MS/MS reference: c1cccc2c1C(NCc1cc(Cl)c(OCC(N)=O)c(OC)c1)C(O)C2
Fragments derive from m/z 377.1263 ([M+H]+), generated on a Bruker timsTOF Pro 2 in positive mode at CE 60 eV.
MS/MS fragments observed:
171.0213 = 100, 155.9977 = 20,
105.0706 = 12, 128.0030 = 10,
133.0653 = 8, 121.0289 = 6,
77.0395 = 5, 79.0551 = 4,
103.0548 = 4, 170.0372 = 3,
115.0546 = 3, 155.0155 = 3
CCS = 184.3
